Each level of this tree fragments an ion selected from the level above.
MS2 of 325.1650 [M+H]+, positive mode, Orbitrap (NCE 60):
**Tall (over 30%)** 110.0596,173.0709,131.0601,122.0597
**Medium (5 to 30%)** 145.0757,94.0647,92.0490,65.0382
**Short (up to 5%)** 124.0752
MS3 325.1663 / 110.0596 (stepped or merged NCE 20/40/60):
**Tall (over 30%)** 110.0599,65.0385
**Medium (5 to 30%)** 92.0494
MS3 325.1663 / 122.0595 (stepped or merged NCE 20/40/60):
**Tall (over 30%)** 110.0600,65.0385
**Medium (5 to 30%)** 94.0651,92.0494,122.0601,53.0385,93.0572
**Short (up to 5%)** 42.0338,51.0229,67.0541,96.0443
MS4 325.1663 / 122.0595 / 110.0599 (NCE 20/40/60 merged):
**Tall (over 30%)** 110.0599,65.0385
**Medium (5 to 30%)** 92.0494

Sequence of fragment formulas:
C18H21N4O2+, minus C12H13N3O gives C6H8NO+
C18H21N4O2+, minus C11H13N3O gives C7H8NO+, minus C gives C6H8NO+
- Which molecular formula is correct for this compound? C18H20N4O2
- Tentative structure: COc1ncccc1CN(C)C(=O)CCc1nc2ccccc2[nH]1
- Compound: 3-(1H-1,3-BENZODIAZOL-2-YL)-N-[(2-METHOXYPYRIDIN-3-YL)METHYL]-N-METHYLPROPANAMIDE
